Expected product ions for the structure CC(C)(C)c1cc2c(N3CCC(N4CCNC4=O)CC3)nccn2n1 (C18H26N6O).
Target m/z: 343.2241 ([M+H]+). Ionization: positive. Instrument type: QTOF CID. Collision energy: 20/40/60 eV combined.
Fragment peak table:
[
(120.0561 3) C6H6N3+
(125.0714 5) C6H9N2O+
(147.0677 4) C7H7N4+
(153.1029 2) C8H13N2O+
(173.0829 5) C9H9N4+
(187.0989 3) C10H11N4+
(188.1062 4)
(203.1298 73) C11H15N4+
(229.1453 6) C13H17N4+
(241.1455 3) C14H17N4+
(257.1767 28) C15H21N4+
(343.2250 100) C18H27N6O+
]
Ion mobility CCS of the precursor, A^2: 187.4
